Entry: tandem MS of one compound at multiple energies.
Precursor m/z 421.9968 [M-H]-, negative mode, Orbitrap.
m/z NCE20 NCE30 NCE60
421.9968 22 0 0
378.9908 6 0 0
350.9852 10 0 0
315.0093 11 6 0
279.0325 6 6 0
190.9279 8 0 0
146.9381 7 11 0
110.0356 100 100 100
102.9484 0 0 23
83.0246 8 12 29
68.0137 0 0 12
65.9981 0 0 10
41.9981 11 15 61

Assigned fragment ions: 110.0356 C4H4N3O-; 41.9981 CNO-
Based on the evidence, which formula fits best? C17H12Cl3N5O2
Chemical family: Benzene and substituted derivatives / Benzophenones
Candidate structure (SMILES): NC(=O)c1nnn(Cc2cc(Cl)c(C(=O)c3ccc(Cl)cc3)c(Cl)c2)c1N
Assigned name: Carboxyamidotriazole
